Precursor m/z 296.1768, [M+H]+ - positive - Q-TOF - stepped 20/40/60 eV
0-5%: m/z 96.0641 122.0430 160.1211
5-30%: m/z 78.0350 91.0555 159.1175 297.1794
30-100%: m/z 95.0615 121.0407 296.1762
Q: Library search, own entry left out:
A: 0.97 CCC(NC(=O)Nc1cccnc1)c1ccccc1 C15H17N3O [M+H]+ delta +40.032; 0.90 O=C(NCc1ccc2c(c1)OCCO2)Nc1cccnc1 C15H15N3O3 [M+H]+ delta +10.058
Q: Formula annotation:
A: C18H21N3O
Q: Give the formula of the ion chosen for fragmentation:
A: C18H22N3O+
Q: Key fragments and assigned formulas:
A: 159.1175 C12H15+, 121.0407 C6H5N2O+, 95.0615 C5H7N2+, 91.0555 C7H7+, 78.0350 C5H4N+
Q: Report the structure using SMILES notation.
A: O=C(Nc1cccnc1)NC(c1ccccc1)C1CCCC1
Q: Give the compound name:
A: 3-[cyclopentyl(phenyl)methyl]-1-(pyridin-3-yl)urea
